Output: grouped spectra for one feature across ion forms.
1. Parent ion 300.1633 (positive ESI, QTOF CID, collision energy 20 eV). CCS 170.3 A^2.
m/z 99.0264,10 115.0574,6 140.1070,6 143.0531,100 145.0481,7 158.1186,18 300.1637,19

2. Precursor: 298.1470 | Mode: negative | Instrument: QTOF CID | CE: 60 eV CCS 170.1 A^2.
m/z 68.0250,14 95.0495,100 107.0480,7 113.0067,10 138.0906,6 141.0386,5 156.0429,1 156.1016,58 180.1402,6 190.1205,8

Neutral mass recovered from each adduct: 299.1560 from 300.1633 as [M+H]+, 299.1543 from 298.1470 as [M-H]-.
1. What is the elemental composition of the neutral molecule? C15H25NO3S
2. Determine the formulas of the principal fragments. from the [M-H]- precursor, 190.1205 C12H16NO-, 156.1016 C8H14NO2-, 113.0067 C5H5OS-, 95.0495 C6H7O-, 68.0250 C4H4O-
3. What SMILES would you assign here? O=C(O)CCC1CCCN(C(=O)CC2CCSCC2)C1
